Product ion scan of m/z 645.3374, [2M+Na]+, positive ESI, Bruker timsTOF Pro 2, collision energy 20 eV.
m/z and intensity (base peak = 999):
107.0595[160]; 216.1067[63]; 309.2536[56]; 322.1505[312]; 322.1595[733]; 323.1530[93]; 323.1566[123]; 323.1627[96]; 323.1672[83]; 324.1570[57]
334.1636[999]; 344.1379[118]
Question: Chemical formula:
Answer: C17H21N5O
Question: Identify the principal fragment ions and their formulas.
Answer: 334.1636 C17H21N5NaO+, 107.0595 C6H7N2+
Question: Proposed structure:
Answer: CCn1nc(C)cc1C(=O)Nc1nc2cc(C)ccc2n1CC
